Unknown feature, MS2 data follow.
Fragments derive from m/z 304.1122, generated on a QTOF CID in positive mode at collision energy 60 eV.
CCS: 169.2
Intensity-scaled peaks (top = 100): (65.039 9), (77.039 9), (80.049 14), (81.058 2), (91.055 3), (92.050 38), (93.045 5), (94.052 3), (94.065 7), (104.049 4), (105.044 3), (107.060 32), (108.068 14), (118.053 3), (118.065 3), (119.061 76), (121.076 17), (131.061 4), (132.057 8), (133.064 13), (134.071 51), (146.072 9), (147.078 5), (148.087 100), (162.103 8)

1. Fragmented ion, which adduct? [M+H]+
2. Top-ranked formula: C15H17N3O2S
3. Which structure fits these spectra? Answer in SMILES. O=S(=O)(CCN1CCc2cncnc2C1)c1ccccc1
4. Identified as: 7-[2-(benzenesulfonyl)ethyl]-5H,6H,7H,8H-pyrido[3,4-d]pyrimidine
